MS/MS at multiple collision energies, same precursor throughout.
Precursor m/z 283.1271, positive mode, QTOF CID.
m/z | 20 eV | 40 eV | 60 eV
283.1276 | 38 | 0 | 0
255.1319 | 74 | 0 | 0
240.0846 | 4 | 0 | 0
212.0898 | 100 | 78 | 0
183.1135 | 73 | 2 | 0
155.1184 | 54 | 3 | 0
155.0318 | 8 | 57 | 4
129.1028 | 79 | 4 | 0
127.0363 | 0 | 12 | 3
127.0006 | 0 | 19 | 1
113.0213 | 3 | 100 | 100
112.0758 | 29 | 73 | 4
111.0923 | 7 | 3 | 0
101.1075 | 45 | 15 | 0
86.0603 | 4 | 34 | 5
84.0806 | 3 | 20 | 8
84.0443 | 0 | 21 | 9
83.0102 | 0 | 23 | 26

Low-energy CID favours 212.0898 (C8H13F3NO2+), whereas high-energy CID favours 113.0213 (C3H4F3O+).
Question: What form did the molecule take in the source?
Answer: [M+H]+
Question: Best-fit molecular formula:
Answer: C11H17F3N2O3
Question: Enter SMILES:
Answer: CC1C(=O)NCCCN1C(=O)CCOCC(F)(F)F
